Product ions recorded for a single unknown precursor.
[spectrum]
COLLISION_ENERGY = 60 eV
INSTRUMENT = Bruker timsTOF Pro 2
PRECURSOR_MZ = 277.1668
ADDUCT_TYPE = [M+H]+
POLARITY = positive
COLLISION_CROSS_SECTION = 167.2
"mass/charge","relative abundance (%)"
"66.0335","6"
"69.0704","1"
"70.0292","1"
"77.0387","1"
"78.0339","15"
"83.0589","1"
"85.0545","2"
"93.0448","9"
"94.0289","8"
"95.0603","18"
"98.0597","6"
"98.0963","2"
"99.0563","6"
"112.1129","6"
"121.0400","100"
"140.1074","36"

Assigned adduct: [M+H]+. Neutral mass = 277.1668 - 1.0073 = 276.1595 Da.
Within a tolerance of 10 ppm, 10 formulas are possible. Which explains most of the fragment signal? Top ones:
C14H20N4O2 +3.3 ppm, 99%
C9H21ClN8 +6.3 ppm, 85%
C9H18F2N8 -9.9 ppm, 50%
Result: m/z 99.0563 explained (C4H7N2O+, C14H20N4O2); not explained (C9H21ClN8).
The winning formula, C14H20N4O2, shows a +3.3 ppm deviation and RDBE 7.
Interpreting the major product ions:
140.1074 C8H14NO+, loss of C6H7N3O
121.0400 C6H5N2O+, loss of C8H16N2O
95.0603 C5H7N2+, loss of C9H14N2O2
94.0289 C5H4NO+, loss of C9H17N3O
93.0448 C5H5N2+, loss of C9H16N2O2
78.0339 C5H4N+, loss of C9H17N3O2
66.0335 C4H4N+, loss of C10H17N3O2
Assign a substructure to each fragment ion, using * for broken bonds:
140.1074 *CCN1CCCCCC1=O
121.0400 *C(=O)Nc1cccnc1
95.0603 *Nc1cccnc1
93.0448 *Nc1cccnc1
The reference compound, O=C(NCCN1CCCCCC1=O)Nc1cccnc1, has the formula C14H20N4O2.
